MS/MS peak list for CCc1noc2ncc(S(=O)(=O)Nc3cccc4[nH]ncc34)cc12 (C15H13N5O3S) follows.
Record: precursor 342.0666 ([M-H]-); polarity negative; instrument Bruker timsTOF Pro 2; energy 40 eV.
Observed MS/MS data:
120.046 | 15
131.049 | 8
132.058 | 23 [C7H6N3-]
147.056 | 25 [C8H7N2O-]
156.033 | 38
158.036 | 13
181.052 | 7
193.052 | 22
220.051 | 6
221.048 | 6
248.058 | 100
Ion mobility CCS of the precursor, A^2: 176.7
